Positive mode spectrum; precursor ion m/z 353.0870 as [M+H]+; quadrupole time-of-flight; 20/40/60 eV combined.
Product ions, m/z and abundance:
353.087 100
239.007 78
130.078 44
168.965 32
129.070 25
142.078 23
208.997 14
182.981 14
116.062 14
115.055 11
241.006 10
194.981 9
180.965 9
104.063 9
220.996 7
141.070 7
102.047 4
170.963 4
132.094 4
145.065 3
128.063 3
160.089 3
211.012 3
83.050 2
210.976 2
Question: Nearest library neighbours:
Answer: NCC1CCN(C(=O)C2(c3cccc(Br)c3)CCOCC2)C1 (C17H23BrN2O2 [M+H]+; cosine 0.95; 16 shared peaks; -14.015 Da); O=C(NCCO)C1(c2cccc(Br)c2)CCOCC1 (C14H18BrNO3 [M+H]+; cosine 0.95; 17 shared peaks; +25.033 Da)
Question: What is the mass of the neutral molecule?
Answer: 352.0786
Question: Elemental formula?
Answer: C16H21BrN2O2
Question: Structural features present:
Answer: amide; primary amine; benzene ring; pyrrolidine; aryl bromide
Question: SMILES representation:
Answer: NC1CCN(C(=O)C2(c3cccc(Br)c3)CCOCC2)C1
